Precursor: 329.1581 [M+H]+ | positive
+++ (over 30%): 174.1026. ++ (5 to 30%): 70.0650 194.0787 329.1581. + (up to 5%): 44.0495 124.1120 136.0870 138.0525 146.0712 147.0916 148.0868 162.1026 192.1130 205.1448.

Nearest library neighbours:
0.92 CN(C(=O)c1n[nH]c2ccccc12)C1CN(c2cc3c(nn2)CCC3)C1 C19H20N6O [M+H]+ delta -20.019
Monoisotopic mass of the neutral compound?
328.1511
From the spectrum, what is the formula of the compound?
C15H19F3N4O
Fragmentation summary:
194.0787 C8H11F3NO+; 174.1026 C10H12N3+; 70.0650 C4H8N+
Give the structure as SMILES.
CN(C(=O)CCC(F)(F)F)C1CN(c2cc3c(nn2)CCC3)C1
Instrument:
Orbitrap ID-X
CE:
NCE 45%
